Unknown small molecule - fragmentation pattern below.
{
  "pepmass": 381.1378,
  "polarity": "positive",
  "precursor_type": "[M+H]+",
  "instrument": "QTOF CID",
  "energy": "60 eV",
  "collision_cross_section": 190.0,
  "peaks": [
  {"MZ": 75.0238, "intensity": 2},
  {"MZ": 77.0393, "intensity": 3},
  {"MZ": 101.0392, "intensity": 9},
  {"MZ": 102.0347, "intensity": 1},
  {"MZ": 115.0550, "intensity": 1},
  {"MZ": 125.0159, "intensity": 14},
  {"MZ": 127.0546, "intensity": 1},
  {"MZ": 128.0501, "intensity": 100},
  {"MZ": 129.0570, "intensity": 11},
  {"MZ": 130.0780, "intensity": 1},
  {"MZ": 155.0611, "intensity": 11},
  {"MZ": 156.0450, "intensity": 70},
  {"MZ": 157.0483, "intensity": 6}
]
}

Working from [M+H]+: M = 381.1378 - 1.0073 = 380.1305 Da.
formula_candidates=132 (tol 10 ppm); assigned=C22H21ClN2O2; error=+3.6 ppm; rdbe=13
Fragment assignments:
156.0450 C10H6NO+, loss of C12H16ClNO
155.0611 C10H7N2+, loss of C12H15ClO2
128.0501 C9H6N+, loss of C13H16ClNO2
125.0159 C7H6Cl+, loss of C15H16N2O2; chlorobenzyl
101.0392 C8H5+, loss of C14H17ClN2O2
Substructures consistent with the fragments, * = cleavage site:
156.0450 *C(=O)c1cccc2cccnc12
128.0501 *c1cccc2cccnc12
Hence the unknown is O=C(NCC1(c2ccccc2Cl)CCOCC1)c1cccc2cccnc12, corresponding to C22H21ClN2O2.
